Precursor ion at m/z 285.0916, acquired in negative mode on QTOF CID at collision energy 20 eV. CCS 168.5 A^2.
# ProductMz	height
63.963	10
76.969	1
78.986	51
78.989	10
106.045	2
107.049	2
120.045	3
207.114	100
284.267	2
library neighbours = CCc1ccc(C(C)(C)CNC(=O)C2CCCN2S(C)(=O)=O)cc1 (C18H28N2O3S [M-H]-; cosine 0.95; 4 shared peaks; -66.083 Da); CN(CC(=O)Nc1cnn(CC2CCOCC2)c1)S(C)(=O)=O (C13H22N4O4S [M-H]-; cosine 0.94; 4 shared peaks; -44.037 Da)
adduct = [M-H]-
neutral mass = 286.0987
formula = C12H18N2O4S
name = N-[(4-methoxyphenyl)methyl]-2-(N-methylmethanesulfonamido)acetamide
smiles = COc1ccc(CNC(=O)CN(C)S(C)(=O)=O)cc1
